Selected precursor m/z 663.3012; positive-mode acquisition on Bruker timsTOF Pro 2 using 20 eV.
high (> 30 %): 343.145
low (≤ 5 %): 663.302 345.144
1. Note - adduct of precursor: [2M+Na]+
2. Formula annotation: C17H24N2O2S
3. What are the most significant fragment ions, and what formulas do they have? 343.145 C17H24N2NaO2S+
